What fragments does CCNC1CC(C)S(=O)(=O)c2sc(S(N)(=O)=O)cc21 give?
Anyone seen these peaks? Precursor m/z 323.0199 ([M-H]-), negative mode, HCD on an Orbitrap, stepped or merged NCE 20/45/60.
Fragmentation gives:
- W (≤ 5 %): 95.991; 195.095
- M (5–30 %): 63.962 [O2S-]; 80.980 [C4HS-]; 154.033; 244.047 [C10H14NO2S2-]
- S (> 30 %): 77.965 [NO2S-]; 323.019 [C10H15N2O4S3-]
